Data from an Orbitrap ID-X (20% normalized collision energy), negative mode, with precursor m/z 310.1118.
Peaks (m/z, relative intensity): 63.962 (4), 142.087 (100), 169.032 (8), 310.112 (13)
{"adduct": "[M-H]-", "candidate_formulas": "C15H21NO4S (-0.2 ppm), C18H18ClN3 (+0.5 ppm), C14H19FN3O2P (-2.6 ppm); 19 CHNOPSFCl formulas within 5 ppm", "formula": "C15H21NO4S", "precursor_ion": "C15H20NO4S-", "fragments": "169.032 C8H9O2S-, 142.087 C7H12NO2-, 63.962 O2S-", "groups": "carboxylic acid, sulfonamide, benzene ring, pyrrolidine", "smiles": "CCC1(C(=O)O)CCCN1S(=O)(=O)Cc1cccc(C)c1"}
